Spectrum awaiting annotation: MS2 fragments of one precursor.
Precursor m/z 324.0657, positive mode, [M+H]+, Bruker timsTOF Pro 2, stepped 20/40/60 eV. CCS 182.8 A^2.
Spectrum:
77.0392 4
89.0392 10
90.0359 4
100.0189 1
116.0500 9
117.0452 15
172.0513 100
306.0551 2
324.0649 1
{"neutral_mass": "323.0574", "precursor_ion": "C16H11ClN5O+", "fragments": "172.0513 C9H6N3O+, 117.0452 C7H5N2+, 77.0392 C6H5+", "diagnostic_ions": "77.0392 = phenyl", "formula": "C16H10ClN5O", "rdbe": "14", "groups": "amide; nitrile; benzene ring; aryl chloride", "smiles": "N#Cc1ccc(NC(=O)c2cnn(-c3ccccc3)n2)cc1Cl", "name": "N-(3-chloro-4-cyanophenyl)-2-phenyl-2H-1,2,3-triazole-4-carboxamide"}
